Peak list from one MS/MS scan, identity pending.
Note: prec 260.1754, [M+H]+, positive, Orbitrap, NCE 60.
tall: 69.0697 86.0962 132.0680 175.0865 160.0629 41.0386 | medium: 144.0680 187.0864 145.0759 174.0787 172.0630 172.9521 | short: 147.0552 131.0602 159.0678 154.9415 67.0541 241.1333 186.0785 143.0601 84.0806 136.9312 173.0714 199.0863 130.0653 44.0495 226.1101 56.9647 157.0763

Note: [M+H]+ assumed; M = 260.1754 - 1.0073 = 259.1681 Da.
5 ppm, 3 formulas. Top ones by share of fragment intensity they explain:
C15H21N3O -1.3 ppm, 96%
C10H21F4N3 +3.7 ppm, 16%
C8H18FN9 +4.6 ppm, 65%
m/z 175.0865 fits C15H21N3O (as C10H11N2O+) and rules out C8H18FN9.
On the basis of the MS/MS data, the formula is C15H21N3O (-1.3 ppm; 7 rings and double bonds).
Main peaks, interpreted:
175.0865 C10H11N2O+, loss of C5H11N
160.0629 C9H8N2O+, loss of C6H14N
132.0680 C8H8N2+, loss of C7H14NO
86.0962 C5H12N+, loss of C10H10N2O
69.0697 C5H9+, loss of C10H13N3O
Here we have Primaquine, C15H21N3O, whose SMILES is COc1cc(NC(C)CCCN)c2ncccc2c1.
